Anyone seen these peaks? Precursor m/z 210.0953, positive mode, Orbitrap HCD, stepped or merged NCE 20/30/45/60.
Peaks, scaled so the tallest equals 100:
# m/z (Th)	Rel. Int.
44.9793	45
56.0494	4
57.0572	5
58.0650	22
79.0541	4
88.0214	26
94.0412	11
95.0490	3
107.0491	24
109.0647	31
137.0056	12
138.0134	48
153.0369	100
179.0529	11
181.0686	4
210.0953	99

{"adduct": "[M+H]+", "neutral_mass": "209.0874", "precursor_ion": "C11H16NOS+", "fragments": "153.0369 C8H9OS+; 138.0134 C7H6OS+; 137.0056 C7H5OS+; 109.0647 C7H9O+; 107.0491 C7H7O+; 88.0214 C3H6NS+; 58.0650 C3H8N+; 44.9793 CHS+", "formula": "C11H15NOS", "rdbe": "5", "class": "Organoheterocyclic compounds / Benzothiazepines", "groups": "methoxy; tertiary amine; thioether; benzene ring", "smiles": "COc1ccc2c(c1)CN(C)CCS2"}
